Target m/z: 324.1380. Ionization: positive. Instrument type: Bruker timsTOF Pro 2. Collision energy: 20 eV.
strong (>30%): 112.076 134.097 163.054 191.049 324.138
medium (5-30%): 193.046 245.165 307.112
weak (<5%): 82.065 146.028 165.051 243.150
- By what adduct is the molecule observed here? [M+H]+
- Mass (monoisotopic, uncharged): 323.1304
- Possible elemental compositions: C15H21N3O3S (+1.1 ppm), C18H17F4N (+3.1 ppm), C10H21F4N3O2S (+5.1 ppm); 42 CHNOPSFCl formulas within 10 ppm
- Top-ranked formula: C15H21N3O3S
- Determine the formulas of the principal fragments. 307.112 C15H19N2O3S+, 245.165 C15H21N2O+, 134.097 C9H12N+, 112.076 C6H10NO+, 82.065 C5H8N+
- 2D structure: CC1Cc2ccccc2N1C(=O)C1CCN(S(N)(=O)=O)CC1
